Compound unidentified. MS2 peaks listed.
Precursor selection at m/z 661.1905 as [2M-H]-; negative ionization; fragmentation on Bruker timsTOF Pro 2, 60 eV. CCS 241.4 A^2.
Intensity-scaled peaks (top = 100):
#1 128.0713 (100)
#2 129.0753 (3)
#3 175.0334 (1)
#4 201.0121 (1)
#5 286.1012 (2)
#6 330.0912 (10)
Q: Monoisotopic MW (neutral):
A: 331.0991
Q: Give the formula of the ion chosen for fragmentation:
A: C32H33N6O6S2-
Q: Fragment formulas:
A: 128.0713 C6H10NO2-
Q: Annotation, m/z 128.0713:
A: C6H10NO2-
Q: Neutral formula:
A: C16H17N3O3S
Q: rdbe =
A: 10
Q: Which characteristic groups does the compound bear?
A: carboxylic acid, amide, pyridine, pyrrolidine, thiazole
Q: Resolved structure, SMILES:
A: CC1(C(=O)O)CCN(C(=O)Cc2csc(-c3cccnc3)n2)C1
Q: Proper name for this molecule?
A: 3-methyl-1-{2-[2-(pyridin-3-yl)-1,3-thiazol-4-yl]acetyl}pyrrolidine-3-carboxylic acid
